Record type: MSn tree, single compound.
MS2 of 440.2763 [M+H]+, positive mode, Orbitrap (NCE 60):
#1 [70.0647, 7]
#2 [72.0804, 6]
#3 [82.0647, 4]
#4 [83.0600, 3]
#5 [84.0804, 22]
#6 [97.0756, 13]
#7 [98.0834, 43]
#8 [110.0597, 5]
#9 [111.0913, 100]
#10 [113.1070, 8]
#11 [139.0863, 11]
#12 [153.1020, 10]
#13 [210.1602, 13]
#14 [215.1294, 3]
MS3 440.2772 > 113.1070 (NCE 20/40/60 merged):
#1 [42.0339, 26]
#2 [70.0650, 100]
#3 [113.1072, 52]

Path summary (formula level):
C23H34N7O2+ -(C17H21N5O2)-> C6H13N2+
FORMULA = C23H33N7O2
SMILES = c1nc(N2CCCCC2)ccc1-c1noc(CN2CCN(CC(=O)N3CCCC3)CC2)n1
